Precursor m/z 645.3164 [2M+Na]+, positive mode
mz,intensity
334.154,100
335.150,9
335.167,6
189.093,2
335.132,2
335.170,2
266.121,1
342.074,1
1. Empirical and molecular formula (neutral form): C18H21N3O2
2. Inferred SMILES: C(=O)(Cc1ccc2c(c1)CCO2)N1CCCC(n2cccn2)C1
3. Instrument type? Bruker timsTOF Pro 2
4. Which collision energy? 60 eV
5. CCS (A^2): 242.7
